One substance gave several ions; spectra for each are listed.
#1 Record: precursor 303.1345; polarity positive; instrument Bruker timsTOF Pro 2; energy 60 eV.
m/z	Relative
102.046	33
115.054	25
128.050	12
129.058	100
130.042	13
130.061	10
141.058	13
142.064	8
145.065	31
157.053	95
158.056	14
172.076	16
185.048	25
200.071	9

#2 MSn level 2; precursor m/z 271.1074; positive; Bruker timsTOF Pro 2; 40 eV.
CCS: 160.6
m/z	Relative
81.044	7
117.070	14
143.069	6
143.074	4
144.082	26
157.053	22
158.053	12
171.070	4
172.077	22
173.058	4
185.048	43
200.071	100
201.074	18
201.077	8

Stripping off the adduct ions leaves 302.1272 from 303.1345 as [M+H]+, 302.1263 from 271.1074 as [M+H-CH3OH]+.
So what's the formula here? C16H18N2O4. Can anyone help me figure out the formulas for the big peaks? from the [M+H-CH3OH]+ precursor, 200.071 C12H10NO2+, 185.048 C11H7NO2+, 172.077 C11H10NO+, 157.053 C10H7NO+, 144.082 C10H10N+. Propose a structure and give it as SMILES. COC(=O)CCNC(=O)c1c[nH]cc1-c1cccc(OC)c1.
